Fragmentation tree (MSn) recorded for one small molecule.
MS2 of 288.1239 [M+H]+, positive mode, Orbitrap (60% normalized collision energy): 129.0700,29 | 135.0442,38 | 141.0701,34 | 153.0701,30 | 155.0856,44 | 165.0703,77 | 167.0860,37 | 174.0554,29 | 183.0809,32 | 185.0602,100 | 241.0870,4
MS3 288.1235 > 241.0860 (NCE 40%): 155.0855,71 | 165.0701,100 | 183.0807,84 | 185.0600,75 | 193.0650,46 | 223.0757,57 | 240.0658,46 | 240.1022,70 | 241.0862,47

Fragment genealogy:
C16H18NO4+ -(CH5NO)-> C15H13O3+
FORMULA	C16H17NO4
CLASS	Benzazepines
SMILES	c1c2c(cc3c1OCO3)C1CN(C2)C2CC(O)C(O)C=C12
NAME	Hippagine
